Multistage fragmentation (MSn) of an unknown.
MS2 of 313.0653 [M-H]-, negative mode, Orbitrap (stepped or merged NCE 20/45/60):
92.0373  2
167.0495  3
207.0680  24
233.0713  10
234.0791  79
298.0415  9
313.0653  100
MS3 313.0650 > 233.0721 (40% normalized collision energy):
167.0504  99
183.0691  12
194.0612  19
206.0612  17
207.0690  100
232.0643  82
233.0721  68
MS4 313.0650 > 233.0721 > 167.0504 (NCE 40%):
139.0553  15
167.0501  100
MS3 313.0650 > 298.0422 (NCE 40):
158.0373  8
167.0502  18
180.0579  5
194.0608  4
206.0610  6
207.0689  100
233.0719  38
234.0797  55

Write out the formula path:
C16H13N2O3S- -(CH3)-> C15H10N2O3S-
Formula	C16H14N2O3S
Smiles	COc1ccc(S(=O)(=O)Nc2ccncc2)c2ccccc12
